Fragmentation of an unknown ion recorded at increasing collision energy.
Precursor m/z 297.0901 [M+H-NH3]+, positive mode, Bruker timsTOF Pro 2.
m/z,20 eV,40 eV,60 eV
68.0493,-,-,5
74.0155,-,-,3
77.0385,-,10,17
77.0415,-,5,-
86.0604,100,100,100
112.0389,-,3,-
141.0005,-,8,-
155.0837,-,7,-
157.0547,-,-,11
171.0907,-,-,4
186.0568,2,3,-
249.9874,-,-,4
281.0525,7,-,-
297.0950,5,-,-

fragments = 86.0604 C4H8NO+, 77.0385 C6H5+
formula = C13H19N3O4S
name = 4-({[2-(benzenesulfonyl)ethyl]carbamoyl}amino)butanamide
smiles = NC(=O)CCCNC(=O)NCCS(=O)(=O)c1ccccc1
